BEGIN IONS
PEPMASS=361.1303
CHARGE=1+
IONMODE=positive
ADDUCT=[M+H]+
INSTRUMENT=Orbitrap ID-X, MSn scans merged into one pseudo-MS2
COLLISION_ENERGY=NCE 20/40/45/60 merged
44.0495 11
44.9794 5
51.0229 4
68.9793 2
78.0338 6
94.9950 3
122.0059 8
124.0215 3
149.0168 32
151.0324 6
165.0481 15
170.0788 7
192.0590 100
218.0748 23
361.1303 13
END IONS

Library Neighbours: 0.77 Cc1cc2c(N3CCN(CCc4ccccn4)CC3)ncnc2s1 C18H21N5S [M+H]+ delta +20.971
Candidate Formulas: C15H19F3N4OS (-0.4 ppm), C10H23ClFN6O3P (-3.2 ppm), C18H13FN8 (-4.7 ppm); 51 CHNOPSFCl formulas within 5 ppm
Formula: C15H19F3N4OS
Fragments: 218.0748 C11H12N3S+, 192.0590 C9H10N3S+, 170.0788 C6H11F3NO+, 151.0324 C7H7N2S+, 149.0168 C7H5N2S+, 78.0338 C5H4N+, 51.0229 C4H3+, 44.0495 C2H6N+
Rdbe: 7
Smiles: Cc1cc2c(N3CCN(CC(C)(O)C(F)(F)F)CC3)ncnc2s1
